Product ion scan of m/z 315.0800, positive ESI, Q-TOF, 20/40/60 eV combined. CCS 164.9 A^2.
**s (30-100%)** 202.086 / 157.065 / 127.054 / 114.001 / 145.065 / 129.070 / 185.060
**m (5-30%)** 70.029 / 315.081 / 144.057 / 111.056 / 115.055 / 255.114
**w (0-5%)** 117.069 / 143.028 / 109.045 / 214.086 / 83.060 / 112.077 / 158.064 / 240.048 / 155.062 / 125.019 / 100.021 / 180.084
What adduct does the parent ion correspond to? [M+H]+
What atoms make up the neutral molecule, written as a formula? C16H14N2O3S
Structural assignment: O=C(COc1ccc2ccccc2c1)NCc1csc(=O)[nH]1
